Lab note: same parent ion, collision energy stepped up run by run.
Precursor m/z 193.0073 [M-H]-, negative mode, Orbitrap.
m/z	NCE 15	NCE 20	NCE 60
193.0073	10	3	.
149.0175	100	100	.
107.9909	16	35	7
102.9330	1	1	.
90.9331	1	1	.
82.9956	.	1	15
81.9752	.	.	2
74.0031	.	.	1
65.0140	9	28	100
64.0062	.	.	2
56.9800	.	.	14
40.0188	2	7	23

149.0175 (C7H5N2S-) rules the low-energy spectrum, and 65.0140 (C3HN2-) rules the high-energy one.
Question: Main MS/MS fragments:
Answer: 149.0175 C7H5N2S-; 82.9956 C4H3S-; 65.0140 C3HN2-
Question: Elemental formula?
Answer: C8H6N2O2S
Question: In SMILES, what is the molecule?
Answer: c1(-c2cccs2)cc(C(=O)O)n[nH]1
